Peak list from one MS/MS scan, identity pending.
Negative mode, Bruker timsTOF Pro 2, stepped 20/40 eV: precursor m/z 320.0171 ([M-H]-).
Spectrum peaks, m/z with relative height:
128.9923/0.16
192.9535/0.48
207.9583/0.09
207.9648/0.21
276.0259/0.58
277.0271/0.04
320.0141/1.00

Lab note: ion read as [M-H]-, so M = 320.0171 + 1.0073 = 321.0244 Da.
Of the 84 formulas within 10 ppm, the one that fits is C12H13ClFNO4S (+1.8 ppm, RDBE 6).
Breaking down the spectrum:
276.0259 C11H12ClFNO2S-, loss of carbon dioxide (CO2)
207.9648 C6H4ClFNO2S-, loss of C6H8O2
192.9535 C6H3ClFO2S-, loss of C6H9NO2
128.9923 C6H3ClF-, loss of C6H9NO4S
Fragment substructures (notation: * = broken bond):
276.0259 *C1CCN(S(=O)(=O)c2ccc(F)c(Cl)c2)CC1
207.9648 *N(*)S(=O)(=O)c1ccc(F)c(Cl)c1
192.9535 *S(=O)(=O)c1ccc(F)c(Cl)c1
128.9923 *c1ccc(F)c(Cl)c1
Result: 1-(3-chloro-4-fluorobenzenesulfonyl)piperidine-4-carboxylic acid | C12H13ClFNO4S | O=C(O)C1CCN(S(=O)(=O)c2ccc(F)c(Cl)c2)CC1
